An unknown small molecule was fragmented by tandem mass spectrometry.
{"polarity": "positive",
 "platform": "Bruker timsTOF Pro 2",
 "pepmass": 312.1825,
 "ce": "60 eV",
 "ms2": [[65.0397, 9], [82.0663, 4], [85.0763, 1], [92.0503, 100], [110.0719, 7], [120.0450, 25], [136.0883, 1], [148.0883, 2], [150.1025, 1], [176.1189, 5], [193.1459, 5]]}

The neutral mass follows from [M+H]+ as 312.1825 - 1.0073 = 311.1752 Da.
10 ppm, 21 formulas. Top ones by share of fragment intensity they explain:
C14H22FN5O2 -1.7 ppm, 100%
C17H21N5O +2.0 ppm, 100%
C15H26N3O2P -3.3 ppm, 100%
C16H26ClN3O -3.9 ppm, 100%
Fragments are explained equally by C17H21N5O and C14H22FN5O2; identified formula C17H21N5O (+2.0 ppm, RDBE 10).
Product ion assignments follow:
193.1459 C10H17N4+, loss of C7H5NO
120.0450 C7H6NO+, loss of C10H16N4
110.0719 C5H8N3+, loss of C12H14N2O
92.0503 C6H6N+, loss of C11H16N4O
65.0397 C5H5+, loss of C12H17N5O
Name: 4-methyl-3-(4-{5H,6H,7H-pyrrolo[2,1-c][1,2,4]triazol-3-yl}piperidine-1-carbonyl)pyridine; Formula: C17H21N5O; SMILES: Cc1ccncc1C(=O)N1CCC(c2nnc3n2CCC3)CC1
